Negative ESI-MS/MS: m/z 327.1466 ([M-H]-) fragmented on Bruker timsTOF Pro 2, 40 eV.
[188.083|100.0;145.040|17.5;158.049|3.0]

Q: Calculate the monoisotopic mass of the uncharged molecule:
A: 328.1535
Q: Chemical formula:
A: C17H20N4O3
Q: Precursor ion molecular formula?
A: C17H19N4O3-
Q: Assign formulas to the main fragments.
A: 188.083 C10H10N3O-; 158.049 C9H6N2O-; 145.040 C8H5N2O-
Q: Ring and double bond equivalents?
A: 10
Q: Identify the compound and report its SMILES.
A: CCN1CC(C(=O)N(C)Cc2nc3ccccc3c(=O)[nH]2)CC1=O
